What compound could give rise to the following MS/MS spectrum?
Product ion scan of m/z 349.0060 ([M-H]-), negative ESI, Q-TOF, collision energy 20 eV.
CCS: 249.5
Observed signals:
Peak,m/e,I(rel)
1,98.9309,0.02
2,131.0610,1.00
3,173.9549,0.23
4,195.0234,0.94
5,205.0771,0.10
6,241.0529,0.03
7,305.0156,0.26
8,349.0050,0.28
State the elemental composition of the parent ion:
C15H10ClN2O4S-
What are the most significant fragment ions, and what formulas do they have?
305.0156 C14H10ClN2O2S-; 195.0234 C8H7N2O2S-; 173.9549 C6H3ClO2S-; 131.0610 C8H7N2-
Neutral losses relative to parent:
CO2 (carbon dioxide) to 305.0156
Top-ranked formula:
C15H11ClN2O4S
Annotated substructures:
carboxylic acid, aniline nitrogen, nitrile, sulfonamide, benzene ring, aryl chloride
Proposed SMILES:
CN(c1cccc(C#N)c1)S(=O)(=O)c1cc(C(=O)O)ccc1Cl
